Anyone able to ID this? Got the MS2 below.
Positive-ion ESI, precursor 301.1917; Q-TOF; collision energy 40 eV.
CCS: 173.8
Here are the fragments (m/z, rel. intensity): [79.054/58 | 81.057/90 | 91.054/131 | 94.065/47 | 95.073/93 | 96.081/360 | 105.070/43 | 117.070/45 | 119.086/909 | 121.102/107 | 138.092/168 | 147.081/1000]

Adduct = [M+H]+
Precursor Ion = C18H25N2O2+
Formula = C18H24N2O2
Smiles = Cc1cc(C)c(C(=O)NC(C)Cc2c(C)noc2C)c(C)c1
Name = N-[1-(3,5-dimethyl-1,2-oxazol-4-yl)propan-2-yl]-2,4,6-trimethylbenzamide
